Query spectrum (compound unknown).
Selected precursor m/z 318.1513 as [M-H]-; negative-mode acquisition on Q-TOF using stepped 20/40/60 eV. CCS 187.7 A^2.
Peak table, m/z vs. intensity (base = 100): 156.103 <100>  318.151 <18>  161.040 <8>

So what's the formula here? C18H22FNO3
What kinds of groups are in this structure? carboxylic acid, amide, benzene ring, piperidine, aryl fluoride
Propose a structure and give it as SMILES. O=C(O)CCC1CCCN(C(=O)CC=Cc2ccc(F)cc2)C1
